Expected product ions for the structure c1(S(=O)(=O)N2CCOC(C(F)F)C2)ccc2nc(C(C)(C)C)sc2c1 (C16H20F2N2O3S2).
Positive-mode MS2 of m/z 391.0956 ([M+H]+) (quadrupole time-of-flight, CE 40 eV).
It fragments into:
(135.0142, 4) C7H5NS+
(176.0534, 5) C10H10NS+
(177.0608, 3) C10H11NS+
(191.0768, 95) C11H13NS+
(207.0720, 3)
(208.0790, 7)
(256.0466, 4) C11H14NO2S2+
(335.0335, 14) C12H13F2N2O3S2+
(361.0493, 4) C14H15F2N2O3S2+
(375.0657, 2) C15H17F2N2O3S2+
(376.0729, 25) C15H18F2N2O3S2+
(391.0962, 100) C16H21F2N2O3S2+
